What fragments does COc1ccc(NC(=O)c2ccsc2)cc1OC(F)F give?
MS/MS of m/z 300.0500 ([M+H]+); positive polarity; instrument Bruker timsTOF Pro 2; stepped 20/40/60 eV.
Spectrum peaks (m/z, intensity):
**intense (above 30% of base peak)** 110.9903 [C5H3OS+]
**moderate (5-30%)** 82.9951 [C4H3S+]; 232.0436; 280.0441 [C13H11FNO3S+]; 300.0506 [C13H12F2NO3S+]
**faint (below 5%)** 112.9861; 120.0446 [C7H6NO+]; 188.0525 [C11H10NS+]
Collision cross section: 165.1
